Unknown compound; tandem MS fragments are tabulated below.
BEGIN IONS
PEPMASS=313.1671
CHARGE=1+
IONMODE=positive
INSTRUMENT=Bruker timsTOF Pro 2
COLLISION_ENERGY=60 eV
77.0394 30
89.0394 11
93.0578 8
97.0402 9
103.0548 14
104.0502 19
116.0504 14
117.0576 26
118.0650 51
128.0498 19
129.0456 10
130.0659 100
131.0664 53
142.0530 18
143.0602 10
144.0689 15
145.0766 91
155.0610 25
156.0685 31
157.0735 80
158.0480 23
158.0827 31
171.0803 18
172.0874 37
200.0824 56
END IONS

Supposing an [M+H]+ ion, M works out to 313.1671 - 1.0073 = 312.1598 Da.
The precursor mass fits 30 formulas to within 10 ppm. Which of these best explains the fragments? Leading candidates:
C10H20N10S +1.6 ppm, 72%
C17H20N4O2 +3.8 ppm, 89%
C14H24N4O2S -7.0 ppm, 64%
C12H18F2N8 -7.8 ppm, 72%
C10H17FN10O +8.8 ppm, 83%
Chosen: C17H20N4O2. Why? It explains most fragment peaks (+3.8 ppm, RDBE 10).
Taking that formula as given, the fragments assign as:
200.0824 C11H10N3O+, loss of C6H11NO
172.0874 C10H10N3+, loss of C7H11NO2
158.0827 C10H10N2+, loss of C7H11N2O2
156.0685 C10H8N2+, loss of C7H13N2O2
155.0610 C10H7N2+, loss of C7H14N2O2
145.0766 C9H9N2+, loss of C8H12N2O2
128.0498 C9H6N+, loss of C8H15N3O2
104.0502 C7H6N+, loss of C10H15N3O2
77.0394 C6H5+, loss of C11H16N4O2; phenyl
Observed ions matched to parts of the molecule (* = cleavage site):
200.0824 *C(=O)Nc1cnn(-c2ccccc2)c1C
172.0874 *Nc1cnn(-c2ccccc2)c1C
158.0827 *c1cnn(-c2ccccc2)c1C
156.0685 *c1cnn(-c2ccccc2)c1C
Note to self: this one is Cc1c(NC(=O)N2C3CCC2COC3)cnn1-c1ccccc1, C17H20N4O2.
